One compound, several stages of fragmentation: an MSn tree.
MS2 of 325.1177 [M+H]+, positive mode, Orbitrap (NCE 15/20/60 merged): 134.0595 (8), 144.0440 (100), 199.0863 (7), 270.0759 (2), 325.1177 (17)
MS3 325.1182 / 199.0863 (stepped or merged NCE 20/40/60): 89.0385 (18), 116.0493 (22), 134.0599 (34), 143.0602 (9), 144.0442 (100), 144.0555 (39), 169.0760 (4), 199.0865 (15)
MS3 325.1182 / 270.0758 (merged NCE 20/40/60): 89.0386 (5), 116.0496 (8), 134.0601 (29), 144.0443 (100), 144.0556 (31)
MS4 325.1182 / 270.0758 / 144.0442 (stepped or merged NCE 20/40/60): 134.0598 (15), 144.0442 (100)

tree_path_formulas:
C18H17N2O4+, minus C6H6O3 gives C12H11N2O+
C18H17N2O4+, minus C3H5N gives C15H12NO4+, minus C6H6O3 gives C9H6NO+
{"formula": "C18H16N2O4", "smiles": "Cc1cc(OC2CN(C(=O)c3ccc4[nH]ccc4c3)C2)cc(=O)o1"}
